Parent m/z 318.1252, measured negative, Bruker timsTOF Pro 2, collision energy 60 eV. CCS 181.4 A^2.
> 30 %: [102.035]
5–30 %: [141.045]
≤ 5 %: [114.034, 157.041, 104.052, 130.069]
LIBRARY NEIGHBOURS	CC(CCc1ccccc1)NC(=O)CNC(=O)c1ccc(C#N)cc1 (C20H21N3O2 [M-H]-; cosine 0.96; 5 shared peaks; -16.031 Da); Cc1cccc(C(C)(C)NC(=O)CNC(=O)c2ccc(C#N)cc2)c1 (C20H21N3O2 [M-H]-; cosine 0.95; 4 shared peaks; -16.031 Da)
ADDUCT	[M-H]-
FORMULA	C19H17N3O2
GROUPS	amide; nitrile; benzene ring
SMILES	N#Cc1ccc(C(=O)NCC(=O)NC2(c3ccccc3)CC2)cc1
